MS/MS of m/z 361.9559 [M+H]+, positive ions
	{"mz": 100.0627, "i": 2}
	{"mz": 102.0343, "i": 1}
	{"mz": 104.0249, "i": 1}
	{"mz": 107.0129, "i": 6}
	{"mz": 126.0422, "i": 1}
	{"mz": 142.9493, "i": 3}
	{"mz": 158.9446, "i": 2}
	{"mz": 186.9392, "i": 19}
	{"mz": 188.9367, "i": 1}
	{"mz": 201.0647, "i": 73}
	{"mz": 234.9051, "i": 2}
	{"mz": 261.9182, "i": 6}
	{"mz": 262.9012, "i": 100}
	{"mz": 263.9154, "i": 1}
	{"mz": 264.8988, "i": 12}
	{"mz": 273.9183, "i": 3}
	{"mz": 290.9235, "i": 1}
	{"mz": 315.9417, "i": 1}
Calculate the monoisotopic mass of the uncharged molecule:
360.9480
Give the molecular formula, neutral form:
C9H8BrN5O4S
Which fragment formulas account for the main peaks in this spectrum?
262.9012 C7H4BrO4S+; 261.9182 C7H5BrNO3S+
Enter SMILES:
Cn1nnc(NS(=O)(=O)c2ccc(Br)c(C(=O)O)c2)n1
Which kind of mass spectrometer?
Bruker timsTOF Pro 2
CE:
40 eV
CCS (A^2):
173.0
